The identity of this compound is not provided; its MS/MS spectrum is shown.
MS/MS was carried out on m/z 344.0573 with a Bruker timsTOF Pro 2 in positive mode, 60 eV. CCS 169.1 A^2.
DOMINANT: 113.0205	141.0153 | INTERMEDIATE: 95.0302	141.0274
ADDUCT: [M+H]+
FORMULA: C15H12F3NO3S
NAME: 2,5-difluoro-N-[2-(2-fluorobenzenesulfonyl)ethyl]benzamide
SMILES: O=C(NCCS(=O)(=O)c1ccccc1F)c1cc(F)ccc1F
